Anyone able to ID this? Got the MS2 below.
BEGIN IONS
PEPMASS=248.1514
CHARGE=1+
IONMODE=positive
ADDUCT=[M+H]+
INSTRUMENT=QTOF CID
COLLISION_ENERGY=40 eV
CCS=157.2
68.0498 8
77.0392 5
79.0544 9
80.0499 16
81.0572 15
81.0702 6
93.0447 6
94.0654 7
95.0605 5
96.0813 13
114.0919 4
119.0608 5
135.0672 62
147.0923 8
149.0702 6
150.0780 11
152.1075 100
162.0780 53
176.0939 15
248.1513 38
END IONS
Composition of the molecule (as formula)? C12H17N5O. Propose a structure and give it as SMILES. CC1CC(CO)CN1c1ccc2nnc(C)n2n1. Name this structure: (5-methyl-1-{3-methyl-[1,2,4]triazolo[4,3-b]pyridazin-6-yl}pyrrolidin-3-yl)methanol.
